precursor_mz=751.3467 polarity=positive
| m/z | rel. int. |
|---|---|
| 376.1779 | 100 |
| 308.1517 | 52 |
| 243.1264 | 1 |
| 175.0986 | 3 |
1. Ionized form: [2M+H]+
2. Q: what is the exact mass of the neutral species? 375.1695
3. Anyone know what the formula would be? C21H21N5O2
4. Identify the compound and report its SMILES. Cc1nc(-c2cccc(NC(=O)Cc3ccc(NC(=O)C4CC4)cc3)c2)n[nH]1
5. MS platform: Bruker timsTOF Pro 2
6. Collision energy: stepped 20/40/60 eV
7. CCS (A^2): 272.3
